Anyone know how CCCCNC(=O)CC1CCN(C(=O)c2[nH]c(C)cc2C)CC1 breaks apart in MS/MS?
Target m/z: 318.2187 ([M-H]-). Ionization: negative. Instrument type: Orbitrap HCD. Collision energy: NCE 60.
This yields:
41.9980 58
94.0656 52
114.0916 13
119.0606 17
137.0713 100
197.1649 81
